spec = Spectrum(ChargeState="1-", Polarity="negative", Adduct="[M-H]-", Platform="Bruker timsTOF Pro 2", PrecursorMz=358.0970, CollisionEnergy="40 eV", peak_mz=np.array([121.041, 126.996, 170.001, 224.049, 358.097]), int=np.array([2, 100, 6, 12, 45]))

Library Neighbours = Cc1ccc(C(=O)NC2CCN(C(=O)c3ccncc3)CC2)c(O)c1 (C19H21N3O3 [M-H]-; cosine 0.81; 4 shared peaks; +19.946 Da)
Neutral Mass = 359.1037
Candidate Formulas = C13H15F2N5O5 (+0.4 ppm), C11H24Cl2N5O2P (-0.5 ppm), C18H18ClN3O3 (+1.7 ppm), C12H19ClN7O2P (+4.6 ppm), C10H19F2N5O5S (-9.0 ppm); 91 CHNOPSFCl formulas within 10 ppm
Formula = C18H18ClN3O3
Fragments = 224.049 C11H11ClNO2-, 170.001 C7H5ClNO2-, 126.996 C6H4ClO-
Smiles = O=C(NC1CCN(C(=O)c2ccncc2)CC1)c1cc(Cl)ccc1O
